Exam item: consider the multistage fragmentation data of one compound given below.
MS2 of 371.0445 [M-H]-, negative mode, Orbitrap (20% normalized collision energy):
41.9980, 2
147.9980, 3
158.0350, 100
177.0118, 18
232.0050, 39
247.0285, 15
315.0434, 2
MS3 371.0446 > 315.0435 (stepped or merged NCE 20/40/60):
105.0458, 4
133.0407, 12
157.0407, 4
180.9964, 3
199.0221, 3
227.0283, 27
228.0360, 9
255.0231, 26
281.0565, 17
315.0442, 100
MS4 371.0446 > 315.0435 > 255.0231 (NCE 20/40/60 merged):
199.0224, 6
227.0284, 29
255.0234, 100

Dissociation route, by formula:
C16H11N4O5S- -(CN2O)-> C15H11N2O4S- -(C2H4O2)-> C13H7N2O2S-
1. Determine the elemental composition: C16H12N4O5S
2. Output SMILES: c1cc(C(=O)OC)oc1CSc1n[nH]c(=O)c2cc(-c3ccco3)nn12
3. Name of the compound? METHYL 5-({[2-(FURAN-2-YL)-4-OXO-4H,5H-PYRAZOLO[1,5-D][1,2,4]TRIAZIN-7-YL]SULFANYL}METHYL)FURAN-2-CARBOXYLATE
